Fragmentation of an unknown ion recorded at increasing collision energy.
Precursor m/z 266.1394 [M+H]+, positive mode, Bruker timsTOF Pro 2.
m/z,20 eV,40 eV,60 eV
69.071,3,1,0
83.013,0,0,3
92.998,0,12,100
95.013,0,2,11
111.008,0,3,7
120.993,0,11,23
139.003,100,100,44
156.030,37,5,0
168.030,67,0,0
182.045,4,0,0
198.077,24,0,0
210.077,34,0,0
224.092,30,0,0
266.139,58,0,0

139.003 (C6H3O4+) dominates at low energy and 92.998 (C5HO2+) at high energy.
FRAGMENTS	224.092 C11H14NO4+; 210.077 C10H12NO4+; 198.077 C9H12NO4+; 168.030 C7H6NO4+; 156.030 C6H6NO4+; 139.003 C6H3O4+; 120.993 C6HO3+; 95.013 C5H3O2+
FORMULA	C14H19NO4
SMILES	O=C(c1cc(C(=O)O)co1)N(CC1CC1C)C(C)C
